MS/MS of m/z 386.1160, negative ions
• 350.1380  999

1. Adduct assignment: [M+Cl]-
2. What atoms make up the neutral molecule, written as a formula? C21H21NO4
3. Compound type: Anilides
4. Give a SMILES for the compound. CC1(C)C(=O)C(C)(C)c2cc(C(=O)Nc3ccc(C(=O)O)cc3)ccc21
5. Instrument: Orbitrap ID-X
6. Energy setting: NCE 15%
